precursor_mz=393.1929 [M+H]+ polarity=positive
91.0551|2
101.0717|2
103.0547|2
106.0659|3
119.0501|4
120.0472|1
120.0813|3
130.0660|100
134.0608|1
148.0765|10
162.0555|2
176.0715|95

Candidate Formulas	C11H29FN6O6S (+0.7 ppm), C22H24N4O3 (+2.0 ppm), C19H28ClF3N2O (+3.6 ppm), C12H30F2N6O2S2 (+4.2 ppm); 92 CHNOPSFCl formulas within 10 ppm
Formula	C22H24N4O3
Fragments	176.0715 C10H10NO2+, 148.0765 C9H10NO+, 130.0660 C9H8N+, 119.0501 C8H7O+, 106.0659 C7H8N+
Smiles	C(=O)(NC(C)c1ccc2c(c1)NC(=O)CO2)N(CC)Cc1ccc2[nH]ccc2c1
Name	3-ethyl-3-[(1H-indol-5-yl)methyl]-1-[1-(3-oxo-3,4-dihydro-2H-1,4-benzoxazin-6-yl)ethyl]urea
Instrument	Bruker timsTOF Pro 2
Collision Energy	40 eV
Ccs	191.5
